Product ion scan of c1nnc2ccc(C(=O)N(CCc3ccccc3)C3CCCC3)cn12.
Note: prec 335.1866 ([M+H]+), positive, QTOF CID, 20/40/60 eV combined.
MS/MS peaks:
abundant, over 30%:
119.048 [C8H7O+] 148.051 [C7H6N3O+] 335.187 [C20H23N4O+]
less abundant, 5 to 30%:
96.056 105.070 [C8H9+] 118.040 [C6H4N3+] 120.056 [C6H6N3+] 267.125 [C15H15N4O+]
